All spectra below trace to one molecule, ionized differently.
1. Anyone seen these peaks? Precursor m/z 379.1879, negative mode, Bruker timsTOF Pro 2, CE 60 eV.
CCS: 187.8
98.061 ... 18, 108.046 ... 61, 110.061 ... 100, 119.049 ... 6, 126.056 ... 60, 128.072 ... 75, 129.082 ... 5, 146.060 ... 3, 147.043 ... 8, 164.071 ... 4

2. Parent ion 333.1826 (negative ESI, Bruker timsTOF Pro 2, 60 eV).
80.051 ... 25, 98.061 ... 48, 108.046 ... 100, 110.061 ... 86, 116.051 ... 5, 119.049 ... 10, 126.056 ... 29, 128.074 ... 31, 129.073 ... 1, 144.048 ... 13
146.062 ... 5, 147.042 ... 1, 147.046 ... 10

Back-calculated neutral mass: 334.1897 from 379.1879 as [M+HCOO]-; 334.1899 from 333.1826 as [M-H]-.
Candidate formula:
C18H26N2O4
Determine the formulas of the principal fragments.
from the [M-H]- precursor, 128.074 C6H10NO2-; 126.056 C6H8NO2-; 110.061 C6H8NO-; 108.046 C6H6NO-; 98.061 C5H8NO-
Putative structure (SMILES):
C(C)Oc1ccccc1CCC(=O)NCC1(C(N)=O)CCOCC1
